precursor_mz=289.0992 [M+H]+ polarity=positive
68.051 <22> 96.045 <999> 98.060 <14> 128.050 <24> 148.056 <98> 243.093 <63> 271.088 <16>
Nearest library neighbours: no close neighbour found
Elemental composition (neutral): C15H13FN2O3
In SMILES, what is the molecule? Cc1nc(C=Cc2cccc(F)c2)[nH]c(=O)c1CC(=O)O
Instrument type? Bruker timsTOF Pro 2
CE: 40 eV
CCS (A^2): 170.9
